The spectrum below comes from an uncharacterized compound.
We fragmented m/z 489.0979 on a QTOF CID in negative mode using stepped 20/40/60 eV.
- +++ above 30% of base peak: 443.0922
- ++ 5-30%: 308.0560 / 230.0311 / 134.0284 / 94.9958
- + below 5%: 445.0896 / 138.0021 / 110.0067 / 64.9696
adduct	[M+HCOO]-
neutral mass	444.0989
precursor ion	C20H23F2N2O6S2-
neutral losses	CH2O2 (formic acid from the adduct) to 443.0922
formula	C19H22F2N2O4S2
smiles	O=C(Cc1ccc(S(=O)(=O)N2CCCC2)s1)NCCc1ccc(OC(F)F)cc1
